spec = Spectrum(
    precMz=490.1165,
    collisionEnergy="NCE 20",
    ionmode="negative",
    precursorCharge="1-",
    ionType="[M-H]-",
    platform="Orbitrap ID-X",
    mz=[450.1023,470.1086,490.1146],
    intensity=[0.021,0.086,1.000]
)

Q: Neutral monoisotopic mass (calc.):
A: 491.1239
Q: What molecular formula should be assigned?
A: C22H20F3N5O3S
Q: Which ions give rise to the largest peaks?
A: 470.1086 C22H18F2N5O3S-
Q: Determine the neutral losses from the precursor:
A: FH (hydrogen fluoride) to 470.1086
Q: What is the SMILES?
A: CS(=O)(=O)c1cccc(CNc2nc(Nc3ccc4c(c3)CCC(=O)N4)ncc2C(F)(F)F)c1
